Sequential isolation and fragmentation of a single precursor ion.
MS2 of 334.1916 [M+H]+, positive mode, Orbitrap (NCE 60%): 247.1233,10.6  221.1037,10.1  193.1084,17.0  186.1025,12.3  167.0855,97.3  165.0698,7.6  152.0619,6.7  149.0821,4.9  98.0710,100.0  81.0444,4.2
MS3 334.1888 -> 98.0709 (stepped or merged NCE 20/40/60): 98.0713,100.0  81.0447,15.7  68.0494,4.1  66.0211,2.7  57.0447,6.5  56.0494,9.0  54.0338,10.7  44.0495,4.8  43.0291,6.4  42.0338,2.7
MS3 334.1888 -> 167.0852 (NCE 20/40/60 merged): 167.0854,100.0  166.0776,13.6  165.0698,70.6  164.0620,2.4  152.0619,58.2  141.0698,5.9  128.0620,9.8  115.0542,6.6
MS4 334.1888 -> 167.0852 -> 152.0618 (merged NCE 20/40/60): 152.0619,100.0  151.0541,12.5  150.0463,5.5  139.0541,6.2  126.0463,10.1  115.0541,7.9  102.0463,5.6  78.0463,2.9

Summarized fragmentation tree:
C21H24N3O+ -(C17H16O)-> C4H8N3+
C21H24N3O+ -(C8H13N3O)-> C13H11+ -(CH3)-> C12H8+
Molecular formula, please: C21H23N3O. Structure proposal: Cc1cc(NC(=O)C(c2ccccc2)c2ccccc2)n(C(C)C)n1.
